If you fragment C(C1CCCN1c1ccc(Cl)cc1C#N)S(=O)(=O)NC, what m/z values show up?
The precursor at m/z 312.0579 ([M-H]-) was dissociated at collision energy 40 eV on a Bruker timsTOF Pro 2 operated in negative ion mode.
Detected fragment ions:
**dominant (30-100%)** 151.0072 [C7H4ClN2-], 93.9976 [CH4NO2S-]
**intermediate (5-30%)** 219.0702 [C12H12ClN2-], 64.9711 [HO2S-], 63.9629 [O2S-]
**minor (0-5%)** 164.0139, 92.9886 [CH3NO2S-]
CCS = 170.1
